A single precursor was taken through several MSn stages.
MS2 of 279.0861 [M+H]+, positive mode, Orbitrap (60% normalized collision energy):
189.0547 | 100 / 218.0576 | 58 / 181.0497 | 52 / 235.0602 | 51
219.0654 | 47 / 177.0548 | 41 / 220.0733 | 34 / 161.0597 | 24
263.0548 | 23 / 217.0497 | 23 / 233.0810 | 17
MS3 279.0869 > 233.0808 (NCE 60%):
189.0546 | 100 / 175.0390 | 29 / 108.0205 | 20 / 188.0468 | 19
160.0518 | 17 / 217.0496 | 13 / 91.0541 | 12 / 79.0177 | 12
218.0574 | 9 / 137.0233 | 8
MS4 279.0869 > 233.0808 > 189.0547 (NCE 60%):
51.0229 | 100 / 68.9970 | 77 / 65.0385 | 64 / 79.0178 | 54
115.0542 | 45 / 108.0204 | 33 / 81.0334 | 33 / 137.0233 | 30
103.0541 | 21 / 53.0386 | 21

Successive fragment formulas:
C14H15O6+ -(CH2O2)-> C13H13O4+ -(C2H4O)-> C11H9O3+
- Deduce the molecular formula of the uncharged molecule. C14H14O6
- Give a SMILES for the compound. COc1cc(OC)c2c(=O)cc(CCC(=O)O)oc2c1
- Give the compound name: 3-(5,7-dimethoxy-4-oxochromen-2-yl)propanoic acid
